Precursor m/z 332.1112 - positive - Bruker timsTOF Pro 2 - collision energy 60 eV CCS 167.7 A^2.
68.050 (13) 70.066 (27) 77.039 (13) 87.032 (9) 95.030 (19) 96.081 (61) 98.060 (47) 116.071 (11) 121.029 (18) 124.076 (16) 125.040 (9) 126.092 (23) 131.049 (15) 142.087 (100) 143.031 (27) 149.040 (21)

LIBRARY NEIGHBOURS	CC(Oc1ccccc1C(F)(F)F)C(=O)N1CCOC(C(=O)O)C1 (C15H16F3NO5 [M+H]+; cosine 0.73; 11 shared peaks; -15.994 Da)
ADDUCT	[M+H]+
NEUTRAL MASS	331.1031
FORMULA	C15H16F3NO4
SMILES	CC(Oc1ccccc1C(F)(F)F)C(=O)N1CCC(C(=O)O)C1
